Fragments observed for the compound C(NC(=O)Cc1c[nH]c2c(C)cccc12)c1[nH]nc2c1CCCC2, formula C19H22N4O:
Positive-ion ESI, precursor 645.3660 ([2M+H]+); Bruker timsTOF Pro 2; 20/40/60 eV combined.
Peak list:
+ [below 5%]: 144.081 [C10H10N+]. ++ [5-30%]: 135.092 [C8H11N2+] / 152.119 [C8H14N3+] / 278.166. +++ [above 30% of base peak]: 323.187 [C19H23N4O+].
CCS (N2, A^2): 250.2
